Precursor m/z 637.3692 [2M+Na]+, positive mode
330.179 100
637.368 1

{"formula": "C16H25N3O3", "fragments": "330.179 C16H25N3NaO3+", "instrument": "Bruker timsTOF Pro 2", "collision_energy": "20 eV", "ccs": "252.6"}
